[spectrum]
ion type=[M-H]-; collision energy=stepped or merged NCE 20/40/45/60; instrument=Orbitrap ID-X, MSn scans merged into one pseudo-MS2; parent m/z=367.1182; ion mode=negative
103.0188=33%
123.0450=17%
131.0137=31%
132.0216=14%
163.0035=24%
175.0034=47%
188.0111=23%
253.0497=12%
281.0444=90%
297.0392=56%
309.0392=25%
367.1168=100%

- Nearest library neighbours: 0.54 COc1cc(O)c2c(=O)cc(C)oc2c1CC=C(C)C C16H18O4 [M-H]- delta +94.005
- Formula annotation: C21H20O6
- Elemental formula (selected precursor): C21H19O6-
- Annotate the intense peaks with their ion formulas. 297.0392 C16H9O6-, 281.0444 C16H9O5-, 175.0034 C9H3O4-
- Can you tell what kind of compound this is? Flavonoids / Flavones
- Anyone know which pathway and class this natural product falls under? Shikimates and Phenylpropanoids / Flavonoids / Flavonols
- Substructures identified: phenol; methoxy; benzene ring; prenyl
- Elucidated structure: COc1ccc(-c2oc3c(CC=C(C)C)c(O)cc(O)c3c(=O)c2O)cc1
- Common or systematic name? Icaritin
